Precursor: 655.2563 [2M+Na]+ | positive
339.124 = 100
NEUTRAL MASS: 316.1336
FORMULA: C16H17FN4O2
PRECURSOR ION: C32H34F2N8NaO4+
INSTRUMENT: Bruker timsTOF Pro 2
COLLISION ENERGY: stepped 20/40/60 eV
CCS: 253.4
